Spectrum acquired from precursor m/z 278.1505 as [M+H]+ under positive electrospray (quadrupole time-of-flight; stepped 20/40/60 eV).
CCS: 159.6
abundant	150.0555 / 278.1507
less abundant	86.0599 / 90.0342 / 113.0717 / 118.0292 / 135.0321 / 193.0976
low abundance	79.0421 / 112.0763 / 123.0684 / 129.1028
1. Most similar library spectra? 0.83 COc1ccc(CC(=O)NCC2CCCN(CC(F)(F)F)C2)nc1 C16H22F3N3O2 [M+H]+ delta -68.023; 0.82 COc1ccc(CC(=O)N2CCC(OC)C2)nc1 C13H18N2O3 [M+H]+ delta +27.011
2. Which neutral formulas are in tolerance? C14H19N3O3 (+2.1 ppm), C13H24ClNO3 (-4.5 ppm), C14H19F4N (-7.7 ppm); 11 CHNOPSFCl formulas within 10 ppm
3. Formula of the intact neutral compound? C14H19N3O3
4. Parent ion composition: C14H20N3O3+
5. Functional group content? amide; lactam; methoxy; pyridine
6. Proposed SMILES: COc1cc(CC(=O)N2CCNC(=O)CC2C)ccn1
